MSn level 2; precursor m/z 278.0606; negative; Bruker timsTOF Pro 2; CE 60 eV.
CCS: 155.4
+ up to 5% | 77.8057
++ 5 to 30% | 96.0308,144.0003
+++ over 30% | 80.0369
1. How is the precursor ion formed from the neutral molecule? [M-H]-
2. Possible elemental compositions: C12H13N3O3S (+0.4 ppm), C8H16ClF2NO5 (-2.3 ppm), C12H11ClFN5 (-3.0 ppm); 40 CHNOPSFCl formulas within 10 ppm
3. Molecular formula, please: C12H13N3O3S
4. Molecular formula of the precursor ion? C12H12N3O3S-
5. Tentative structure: Cc1[nH]ncc1S(=O)(=O)N1CCOc2ccccc21
6. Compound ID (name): 4-[(5-methyl-1H-pyrazol-4-yl)sulfonyl]-3,4-dihydro-2H-1,4-benzoxazine
